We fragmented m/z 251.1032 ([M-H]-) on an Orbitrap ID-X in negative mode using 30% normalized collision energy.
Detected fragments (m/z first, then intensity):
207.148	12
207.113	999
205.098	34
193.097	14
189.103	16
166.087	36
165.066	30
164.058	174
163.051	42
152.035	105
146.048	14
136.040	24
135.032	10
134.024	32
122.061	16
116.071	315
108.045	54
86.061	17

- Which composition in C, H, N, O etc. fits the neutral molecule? C12H16N2O4
- Structure, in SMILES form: CCCN(CC(=O)O)C(=O)c1ccc(C)[nH]c1=O
